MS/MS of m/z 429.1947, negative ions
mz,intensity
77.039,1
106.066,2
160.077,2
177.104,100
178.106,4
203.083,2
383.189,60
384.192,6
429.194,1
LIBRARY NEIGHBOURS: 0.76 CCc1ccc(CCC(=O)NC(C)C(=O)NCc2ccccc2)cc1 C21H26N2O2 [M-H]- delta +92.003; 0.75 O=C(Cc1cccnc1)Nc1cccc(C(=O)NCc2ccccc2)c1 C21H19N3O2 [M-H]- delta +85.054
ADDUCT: [M+HCOO]-
NEUTRAL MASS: 384.1962
FORMULA: C21H25FN4O2
SMILES: CC(NC(=O)NC1CCN(c2ccccc2F)C1)C(=O)NCc1ccccc1
INSTRUMENT: Bruker timsTOF Pro 2
COLLISION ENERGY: 20/40/60 eV combined
CCS: 205.5
